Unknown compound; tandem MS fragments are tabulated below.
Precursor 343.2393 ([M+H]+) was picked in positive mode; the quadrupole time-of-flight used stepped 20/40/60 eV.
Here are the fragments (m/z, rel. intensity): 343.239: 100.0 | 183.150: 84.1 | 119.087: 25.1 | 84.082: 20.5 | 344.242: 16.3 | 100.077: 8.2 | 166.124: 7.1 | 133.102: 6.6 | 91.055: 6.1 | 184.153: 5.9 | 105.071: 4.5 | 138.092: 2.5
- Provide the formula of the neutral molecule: C21H30N2O2
- Give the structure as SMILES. N1(C(=O)CCc2ccc(CC)cc2)CCC(N2CCCCC2=O)CC1
